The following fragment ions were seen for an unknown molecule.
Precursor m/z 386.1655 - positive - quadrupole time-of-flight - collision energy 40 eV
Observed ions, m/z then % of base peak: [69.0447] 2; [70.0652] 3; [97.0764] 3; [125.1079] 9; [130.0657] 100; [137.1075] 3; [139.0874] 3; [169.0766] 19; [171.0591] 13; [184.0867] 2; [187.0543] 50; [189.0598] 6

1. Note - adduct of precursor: [M+H]+
2. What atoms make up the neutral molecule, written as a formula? C19H23N5O2S
3. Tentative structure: c12ccccc1N(S(=O)(=O)c1c(C)nn(CC)c1C)CC(n1ccnc1)C2
